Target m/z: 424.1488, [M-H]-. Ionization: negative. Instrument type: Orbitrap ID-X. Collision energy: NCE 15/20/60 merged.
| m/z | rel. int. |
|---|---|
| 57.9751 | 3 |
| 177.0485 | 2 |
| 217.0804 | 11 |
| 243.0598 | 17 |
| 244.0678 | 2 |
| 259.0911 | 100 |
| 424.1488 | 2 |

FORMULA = C23H24FN3O2S
SMILES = S(CCC(=O)Nc1ccc(F)cc1)c1nc2c(c(CC)c1C#N)C(=O)CC(C)(C)C2
